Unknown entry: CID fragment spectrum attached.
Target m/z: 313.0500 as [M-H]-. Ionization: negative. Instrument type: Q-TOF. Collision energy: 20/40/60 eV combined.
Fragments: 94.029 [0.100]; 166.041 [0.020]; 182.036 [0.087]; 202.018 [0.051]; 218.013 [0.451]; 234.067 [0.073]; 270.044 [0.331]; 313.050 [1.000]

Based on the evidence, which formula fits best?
C15H11ClN4O2
SMILES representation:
O=C(Nc1cc(-c2cccc(Cl)c2)n[nH]1)c1cc(O)ccn1
